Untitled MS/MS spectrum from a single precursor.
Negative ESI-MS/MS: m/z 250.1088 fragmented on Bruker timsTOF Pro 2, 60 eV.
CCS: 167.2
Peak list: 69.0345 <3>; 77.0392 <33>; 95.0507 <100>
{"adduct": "[M-H]-", "formula": "C13H17NO4", "groups": "carboxylic acid, amide, pyrrolidine, furan", "smiles": "CCc1ccc(C(=O)N2CCC(C)(C(=O)O)C2)o1", "name": "1-(5-ethylfuran-2-carbonyl)-3-methylpyrrolidine-3-carboxylic acid"}
